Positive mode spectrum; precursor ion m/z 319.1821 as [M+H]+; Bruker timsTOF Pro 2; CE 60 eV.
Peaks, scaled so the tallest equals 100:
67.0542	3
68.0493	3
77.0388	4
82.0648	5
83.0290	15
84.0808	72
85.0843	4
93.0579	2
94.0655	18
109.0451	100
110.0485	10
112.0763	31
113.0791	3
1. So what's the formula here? C18H23FN2O2
2. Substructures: amide; benzene ring; piperidine; aryl fluoride
3. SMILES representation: C1(N(Cc2cccc(F)c2)C(=O)C2CCN(C(C)=O)CC2)CC1
